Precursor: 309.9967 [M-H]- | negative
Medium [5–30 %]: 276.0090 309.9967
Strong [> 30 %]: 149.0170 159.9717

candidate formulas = C14H6ClN5S (+2.4 ppm), C13H11Cl2N3S (-3.5 ppm), C6H16Cl2N3O3PS (+4.1 ppm); 36 CHNOPSFCl formulas within 5 ppm
formula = C13H11Cl2N3S
fragments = 276.0090 C13H8Cl2N3-, 159.9717 C6H4Cl2N-
smiles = SC(=NCc1cccnc1)Nc1ccc(Cl)c(Cl)c1
instrument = Orbitrap ID-X
collision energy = NCE 20
